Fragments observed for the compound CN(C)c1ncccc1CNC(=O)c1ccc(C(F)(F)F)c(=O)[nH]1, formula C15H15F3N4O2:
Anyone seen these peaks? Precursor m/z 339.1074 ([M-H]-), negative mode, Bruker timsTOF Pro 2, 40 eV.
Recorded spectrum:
strong, >30%: 142.0111 [C6H2F2NO-] 162.0174 [C6H3F3NO-] | medium, 5-30%: 114.0169 | weak, <5%: 94.0102 94.9945 122.0046 [C6HFNO-]
Ion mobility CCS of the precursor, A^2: 181.4
